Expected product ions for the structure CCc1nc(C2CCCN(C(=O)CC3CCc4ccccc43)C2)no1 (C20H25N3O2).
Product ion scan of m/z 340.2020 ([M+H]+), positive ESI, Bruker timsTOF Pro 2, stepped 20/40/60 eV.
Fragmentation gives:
HIGH (above 30% of base peak): [117.0703 [C9H9+] 126.1031 [C6H12N3+] 182.1296 [C9H16N3O+] 340.2031 [C20H26N3O2+]]
MID (5-30%): [91.0546 [C7H7+] 109.0764 [C6H9N2+] 115.0546 [C9H7+]]
LOW (below 5%): [84.0819 [C5H10N+] 97.0763 [C5H9N2+] 127.0870 [C6H11N2O+] 153.1030 [C8H13N2O+]]
